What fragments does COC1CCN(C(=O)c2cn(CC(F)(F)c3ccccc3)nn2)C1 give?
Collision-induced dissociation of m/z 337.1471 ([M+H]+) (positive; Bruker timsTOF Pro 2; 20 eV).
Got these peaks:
mz;RA;ion
100.076;12;C5H10NO+
102.092;9;C5H12NO+
128.072;6;C6H10NO2+
148.057;8;
162.072;9;
170.060;35;
188.051;16;
190.067;45;
192.083;6;
208.057;4;
209.108;4;
210.073;100;
240.084;10;
249.120;5;
257.108;4;
277.116;6;
281.147;23;
289.135;21;
309.142;38;
337.148;15;C16H19F2N4O2+
CCS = 256.1
